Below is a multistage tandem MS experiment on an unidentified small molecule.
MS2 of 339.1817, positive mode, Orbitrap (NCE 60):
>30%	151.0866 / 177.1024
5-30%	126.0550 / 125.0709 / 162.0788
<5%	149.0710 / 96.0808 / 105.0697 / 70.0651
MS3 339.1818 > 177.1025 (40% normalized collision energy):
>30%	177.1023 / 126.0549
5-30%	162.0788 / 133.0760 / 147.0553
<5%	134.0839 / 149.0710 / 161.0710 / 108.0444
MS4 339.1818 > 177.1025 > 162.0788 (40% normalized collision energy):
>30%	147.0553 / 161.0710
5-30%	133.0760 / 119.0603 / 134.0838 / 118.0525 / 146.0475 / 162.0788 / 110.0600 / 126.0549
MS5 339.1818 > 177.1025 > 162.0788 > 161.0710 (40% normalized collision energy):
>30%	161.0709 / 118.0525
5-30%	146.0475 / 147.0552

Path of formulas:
C19H23N4O2+ -(C9H10N2O)-> C10H13N2O+ -(CH3)-> C9H10N2O+ -(H)-> C9H9N2O+
{"adduct": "[M+H]+", "formula": "C19H22N4O2", "smiles": "c1cccc2nc(C(C)N3CCN(c4cc(OC)ccn4)CC3)oc12"}
